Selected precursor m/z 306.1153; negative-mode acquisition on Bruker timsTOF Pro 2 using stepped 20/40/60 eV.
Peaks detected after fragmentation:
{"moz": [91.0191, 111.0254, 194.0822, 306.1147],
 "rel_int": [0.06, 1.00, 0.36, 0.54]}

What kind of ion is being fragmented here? [M-H]-
State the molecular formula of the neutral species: C16H18FNO4
Fragment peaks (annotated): 194.0822 C10H12NO3-, 111.0254 C6H4FO-, 91.0191 C6H3O-
Structure, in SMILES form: O=C(O)C1CC1C(=O)N1CCC(Oc2ccc(F)cc2)CC1
What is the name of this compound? 2-[4-(4-fluorophenoxy)piperidine-1-carbonyl]cyclopropane-1-carboxylic acid
